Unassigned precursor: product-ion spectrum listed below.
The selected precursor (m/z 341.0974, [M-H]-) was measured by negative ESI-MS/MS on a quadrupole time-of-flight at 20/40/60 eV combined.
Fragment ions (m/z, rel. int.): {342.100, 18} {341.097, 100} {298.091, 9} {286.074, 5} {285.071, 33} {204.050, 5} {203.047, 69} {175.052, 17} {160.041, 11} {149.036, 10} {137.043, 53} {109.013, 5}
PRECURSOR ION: C18H17N2O3S-
FORMULA: C18H18N2O3S
RDBE: 11
SMILES: c12sc(C(=O)Nc3ccc4c(c3)NC(=O)C(C)O4)cc1CCCC2
